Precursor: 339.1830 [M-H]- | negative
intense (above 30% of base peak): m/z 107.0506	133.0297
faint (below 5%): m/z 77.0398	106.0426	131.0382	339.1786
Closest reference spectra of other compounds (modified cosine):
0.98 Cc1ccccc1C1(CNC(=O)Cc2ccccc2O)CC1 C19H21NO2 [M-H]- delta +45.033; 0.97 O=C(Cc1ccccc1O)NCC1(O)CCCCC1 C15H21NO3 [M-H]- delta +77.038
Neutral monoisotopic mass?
340.1899
What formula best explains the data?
C19H24N4O2
Formula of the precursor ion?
C19H23N4O2-
Give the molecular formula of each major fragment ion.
133.0297 C8H5O2-; 107.0506 C7H7O-
Which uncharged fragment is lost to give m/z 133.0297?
C11H18N4
Compound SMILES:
CN1CCN(c2ncccc2CNC(=O)Cc2ccccc2O)CC1
Title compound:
2-(2-hydroxyphenyl)-N-{[2-(4-methylpiperazin-1-yl)pyridin-3-yl]methyl}acetamide
MS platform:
Bruker timsTOF Pro 2
CE:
40 eV
CCS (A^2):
184.6
